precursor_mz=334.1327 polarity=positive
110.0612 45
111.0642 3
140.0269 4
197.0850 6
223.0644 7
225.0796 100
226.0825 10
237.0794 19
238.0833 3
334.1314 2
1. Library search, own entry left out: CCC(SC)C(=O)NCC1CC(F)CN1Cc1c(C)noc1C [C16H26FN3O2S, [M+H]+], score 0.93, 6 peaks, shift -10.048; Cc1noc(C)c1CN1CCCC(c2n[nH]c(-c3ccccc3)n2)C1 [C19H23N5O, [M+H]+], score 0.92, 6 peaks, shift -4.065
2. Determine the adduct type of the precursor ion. [M+H]+
3. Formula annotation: C17H20ClN3O2
4. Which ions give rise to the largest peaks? 237.0794 C12H14ClN2O+; 225.0796 C11H14ClN2O+; 223.0644 C11H12ClN2O+; 197.0850 C10H14ClN2+; 110.0612 C6H8NO+
5. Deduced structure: Cc1noc(C)c1CN(C)C1CCN(c2ccccc2Cl)C1=O
6. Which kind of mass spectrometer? Bruker timsTOF Pro 2
7. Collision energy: 20 eV
8. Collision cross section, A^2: 178.8
